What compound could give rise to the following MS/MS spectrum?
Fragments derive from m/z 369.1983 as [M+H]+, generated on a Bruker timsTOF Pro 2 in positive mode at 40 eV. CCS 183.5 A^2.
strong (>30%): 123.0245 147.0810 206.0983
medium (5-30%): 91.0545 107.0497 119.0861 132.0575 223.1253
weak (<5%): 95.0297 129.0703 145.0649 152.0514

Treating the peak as [M+H]+ leaves a neutral of 369.1983 - 1.0073 = 368.1910 Da.
51 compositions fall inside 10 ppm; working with C22H25FN2O2 (+2.8 ppm; RDBE 11).
Fragment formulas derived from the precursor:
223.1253 C12H16FN2O+, loss of C10H10O
206.0983 C12H13FNO+, loss of C10H13NO
147.0810 C10H11O+, loss of C12H15FN2O
132.0575 C9H8O+, loss of C13H18FN2O
123.0245 C7H4FO+, loss of C15H22N2O
91.0545 C7H7+, loss of C15H19FN2O2; benzyl/tropylium
Substructure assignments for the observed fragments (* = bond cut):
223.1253 *NC1CCN(C(=O)c2ccccc2F)CC1
206.0983 *C1CCN(C(=O)c2ccccc2F)CC1
147.0810 *C1CCCOc2ccccc21
132.0575 *CCCOc1ccccc1*
Formula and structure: C22H25FN2O2; O=C(c1ccccc1F)N1CCC(NC2CCCOc3ccccc32)CC1
